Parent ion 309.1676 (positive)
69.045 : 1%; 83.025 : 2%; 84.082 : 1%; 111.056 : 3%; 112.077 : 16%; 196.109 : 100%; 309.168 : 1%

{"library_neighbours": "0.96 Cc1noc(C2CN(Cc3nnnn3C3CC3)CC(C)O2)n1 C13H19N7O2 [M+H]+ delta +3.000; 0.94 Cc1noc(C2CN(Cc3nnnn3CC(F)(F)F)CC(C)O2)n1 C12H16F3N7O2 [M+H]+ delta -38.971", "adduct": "[M+H]+", "candidate_formulas": "C13H20N6O3 (+2.1 ppm), C18H25FOS (-2.2 ppm), C8H20F4N6O2 (+6.3 ppm); 26 CHNOPSFCl formulas within 10 ppm", "formula": "C13H20N6O3", "fragments": "196.109 C9H14N3O2+, 112.077 C6H10NO+", "rdbe": "7", "smiles": "Cc1noc(C2CN(Cc3nc(N(C)C)no3)CC(C)O2)n1", "instrument": "Bruker timsTOF Pro 2", "collision_energy": "stepped 20/40/60 eV", "ccs": "171.8"}
